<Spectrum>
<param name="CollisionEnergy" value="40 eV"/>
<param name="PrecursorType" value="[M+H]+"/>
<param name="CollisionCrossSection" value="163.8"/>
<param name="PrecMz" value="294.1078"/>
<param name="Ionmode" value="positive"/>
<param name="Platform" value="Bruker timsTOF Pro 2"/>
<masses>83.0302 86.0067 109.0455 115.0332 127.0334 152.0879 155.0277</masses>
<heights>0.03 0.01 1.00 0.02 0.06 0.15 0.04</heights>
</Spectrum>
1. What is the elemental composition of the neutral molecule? C14H16FN3OS
2. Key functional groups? amide; tertiary amine; benzene ring; thiazole; aryl fluoride
3. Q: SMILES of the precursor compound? s1ccnc1N(C)C(=O)CN(C)Cc1cccc(F)c1
